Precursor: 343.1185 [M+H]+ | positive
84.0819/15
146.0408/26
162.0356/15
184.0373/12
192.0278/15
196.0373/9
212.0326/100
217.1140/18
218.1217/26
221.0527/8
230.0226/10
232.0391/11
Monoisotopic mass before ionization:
342.1104
Determine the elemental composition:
C15H14F4N4O
Substructure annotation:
amide, benzene ring, piperidine, trifluoromethyl, aryl fluoride
Q: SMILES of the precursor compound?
O=C(c1nnn(-c2ccc(F)cc2)c1C(F)(F)F)N1CCCCC1
Instrument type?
Bruker timsTOF Pro 2
Collision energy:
40 eV
Collision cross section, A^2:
170.6
